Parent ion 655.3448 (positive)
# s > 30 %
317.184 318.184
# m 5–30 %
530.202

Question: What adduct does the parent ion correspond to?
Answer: [2M+Na]+
Question: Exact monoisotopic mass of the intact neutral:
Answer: 316.1787
Question: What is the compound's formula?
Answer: C18H24N2O3
Question: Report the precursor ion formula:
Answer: C36H48N4NaO6+
Question: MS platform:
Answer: Bruker timsTOF Pro 2
Question: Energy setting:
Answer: 20/40 eV combined
Question: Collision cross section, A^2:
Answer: 232.3
